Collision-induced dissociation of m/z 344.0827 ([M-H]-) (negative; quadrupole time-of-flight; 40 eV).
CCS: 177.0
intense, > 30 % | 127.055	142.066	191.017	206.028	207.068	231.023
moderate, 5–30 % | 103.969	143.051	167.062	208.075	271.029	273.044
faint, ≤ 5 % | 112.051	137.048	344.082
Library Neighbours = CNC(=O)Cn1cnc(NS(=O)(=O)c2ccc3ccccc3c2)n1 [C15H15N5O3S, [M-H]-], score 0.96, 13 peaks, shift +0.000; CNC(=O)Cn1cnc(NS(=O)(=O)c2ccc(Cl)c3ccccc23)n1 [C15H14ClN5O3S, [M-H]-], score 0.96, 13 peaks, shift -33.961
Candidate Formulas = C15H15N5O3S (+1.2 ppm), C12H22ClFNO5P (-2.4 ppm), C12H19ClF3N3OS (+3.0 ppm), C10H19ClF2N5O2P (-9.6 ppm); 87 CHNOPSFCl formulas within 10 ppm
Formula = C15H15N5O3S
Smiles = c1(S(=O)(=O)Nc2ncn(CC(=O)NC)n2)cccc2ccccc12
